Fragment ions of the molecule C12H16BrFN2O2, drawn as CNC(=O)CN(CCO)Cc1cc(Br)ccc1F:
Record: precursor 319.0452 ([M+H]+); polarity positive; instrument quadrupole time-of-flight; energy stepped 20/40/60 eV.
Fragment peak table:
>30%: [108.0373, 186.9558, 260.0086]
5-30%: [107.0294, 319.0456]
